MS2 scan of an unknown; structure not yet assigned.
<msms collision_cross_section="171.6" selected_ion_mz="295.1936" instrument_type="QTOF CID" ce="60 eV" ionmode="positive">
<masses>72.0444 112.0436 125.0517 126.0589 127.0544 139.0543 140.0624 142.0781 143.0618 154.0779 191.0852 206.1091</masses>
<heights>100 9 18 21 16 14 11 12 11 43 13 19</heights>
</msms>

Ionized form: [M+H]+
Best-fit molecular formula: C15H23FN4O
Output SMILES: CCc1ncnc(N2CCC(CC(=O)N(C)C)CC2)c1F
